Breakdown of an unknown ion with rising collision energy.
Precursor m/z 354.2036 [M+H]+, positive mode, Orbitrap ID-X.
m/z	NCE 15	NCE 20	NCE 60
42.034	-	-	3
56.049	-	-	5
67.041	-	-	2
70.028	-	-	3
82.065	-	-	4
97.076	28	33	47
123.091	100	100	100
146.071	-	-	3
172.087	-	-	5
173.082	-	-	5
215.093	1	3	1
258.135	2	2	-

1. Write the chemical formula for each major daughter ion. 123.091 C7H11N2+; 97.076 C5H9N2+
2. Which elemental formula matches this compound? C18H23N7O
3. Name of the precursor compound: 4-(5-cyanopyridin-2-yl)-N-[1-(1,5-dimethyl-1H-pyrazol-4-yl)ethyl]piperazine-1-carboxamide
4. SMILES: Cc1c(C(C)NC(=O)N2CCN(c3ccc(C#N)cn3)CC2)cnn1C
